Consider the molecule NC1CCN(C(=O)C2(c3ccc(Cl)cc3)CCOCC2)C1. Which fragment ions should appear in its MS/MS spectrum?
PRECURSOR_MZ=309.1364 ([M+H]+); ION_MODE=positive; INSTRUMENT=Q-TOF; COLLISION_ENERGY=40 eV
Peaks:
strong (>30%): 125.016 130.078 137.016 139.031 151.031 165.047 195.058
medium (5-30%): 103.055 115.055 116.062 129.070 141.070 142.078 167.026 167.063 177.047
weak (<5%): 87.092 138.995
